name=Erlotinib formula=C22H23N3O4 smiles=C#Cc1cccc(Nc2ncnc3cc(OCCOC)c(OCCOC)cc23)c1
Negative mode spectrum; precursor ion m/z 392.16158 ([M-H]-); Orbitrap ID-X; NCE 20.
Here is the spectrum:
302.09201:2
333.11006:38
392.15956:100
